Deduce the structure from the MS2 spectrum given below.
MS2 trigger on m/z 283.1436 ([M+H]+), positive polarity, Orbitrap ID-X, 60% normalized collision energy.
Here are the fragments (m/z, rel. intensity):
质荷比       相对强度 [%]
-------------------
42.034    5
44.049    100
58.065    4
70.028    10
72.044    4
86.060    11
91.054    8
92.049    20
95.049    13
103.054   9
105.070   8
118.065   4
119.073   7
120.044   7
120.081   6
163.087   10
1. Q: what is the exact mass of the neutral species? 282.1368
2. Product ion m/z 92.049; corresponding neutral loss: C11H13NO2
3. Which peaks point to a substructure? 91.054 = benzyl/tropylium
4. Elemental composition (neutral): C17H18N2O2
5. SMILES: O=C(Nc1ccccc1)N1CCOCC1c1ccccc1
